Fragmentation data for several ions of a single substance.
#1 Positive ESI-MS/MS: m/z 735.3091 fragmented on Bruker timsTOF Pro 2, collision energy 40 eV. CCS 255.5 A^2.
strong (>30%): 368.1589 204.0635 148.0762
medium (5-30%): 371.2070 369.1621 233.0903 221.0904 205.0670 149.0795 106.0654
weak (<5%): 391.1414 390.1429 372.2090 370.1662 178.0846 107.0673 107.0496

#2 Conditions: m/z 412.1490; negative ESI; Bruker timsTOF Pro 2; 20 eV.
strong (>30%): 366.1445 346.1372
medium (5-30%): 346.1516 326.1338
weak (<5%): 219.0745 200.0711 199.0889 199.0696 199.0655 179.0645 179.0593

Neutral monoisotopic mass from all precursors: 367.1509 from 735.3091 as [2M+H]+, 367.1508 from 412.1490 as [M+HCOO]-.
1. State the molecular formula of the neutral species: C18H20F3N3O2
2. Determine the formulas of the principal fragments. from the [2M+H]+ precursor, 204.0635 C9H9F3NO+, 148.0762 C9H10NO+, 106.0654 C7H8N+
3. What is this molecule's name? N-[(4-acetamidophenyl)methyl]-2,5-dimethyl-1-(2,2,2-trifluoroethyl)-1H-pyrrole-3-carboxamide
4. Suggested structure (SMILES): CC(=O)Nc1ccc(CNC(=O)c2cc(C)n(CC(F)(F)F)c2C)cc1
